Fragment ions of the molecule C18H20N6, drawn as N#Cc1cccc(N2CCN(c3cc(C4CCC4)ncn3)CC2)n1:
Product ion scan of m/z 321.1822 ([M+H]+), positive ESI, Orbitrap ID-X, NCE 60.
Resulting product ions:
293.1509:24 (C16H17N6+)
172.0867:100 (C10H10N3+)
148.0867:29 (C8H10N3+)
146.0711:9 (C8H8N3+)
121.0759:8 (C7H9N2+)
121.0395:4
